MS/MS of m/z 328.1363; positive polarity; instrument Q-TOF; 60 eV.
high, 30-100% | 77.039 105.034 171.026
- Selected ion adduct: [M+H]+
- MONOISOTOPIC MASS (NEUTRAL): 327.1282
- Formula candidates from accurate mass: C16H19F2NO4 (+2.5 ppm), C14H24F3NS2 (-3.7 ppm), C16H23Cl2N3 (+6.5 ppm), C15H21NO7 (-8.5 ppm); 46 CHNOPSFCl formulas within 10 ppm
- Molecular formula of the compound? C16H19F2NO4
- Can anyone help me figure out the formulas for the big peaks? 171.026 C8H5F2O2+; 105.034 C7H5O+; 77.039 C6H5+
- Neutral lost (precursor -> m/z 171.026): C8H15NO2
- Structural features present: carboxylic acid; tertiary amine; benzene ring; piperidine
- Structure, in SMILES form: CC1CCC(C(=O)O)C(C)N1Cc1cccc2c1OC(F)(F)O2
